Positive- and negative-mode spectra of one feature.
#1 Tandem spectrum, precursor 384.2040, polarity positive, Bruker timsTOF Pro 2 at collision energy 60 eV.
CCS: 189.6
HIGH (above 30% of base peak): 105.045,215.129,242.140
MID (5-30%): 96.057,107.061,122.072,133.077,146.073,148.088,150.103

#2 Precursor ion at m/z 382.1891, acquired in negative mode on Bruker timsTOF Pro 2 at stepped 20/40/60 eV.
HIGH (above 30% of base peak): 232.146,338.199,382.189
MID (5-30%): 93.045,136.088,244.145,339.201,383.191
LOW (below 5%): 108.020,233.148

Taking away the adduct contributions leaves 383.1967 from 384.2040 as [M+H]+, 383.1964 from 382.1891 as [M-H]-.
Q: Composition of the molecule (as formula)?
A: C20H25N5O3
Q: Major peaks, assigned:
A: from the [M-H]- precursor, 338.199 C19H24N5O-; 244.145 C14H18N3O-; 232.146 C13H18N3O-; 136.088 C7H10N3-; 93.045 C5H5N2-
Q: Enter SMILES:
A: O=C(O)c1cccc(N2CCCC(c3n[nH]cc3NC(=O)C3CCCC3)C2)n1
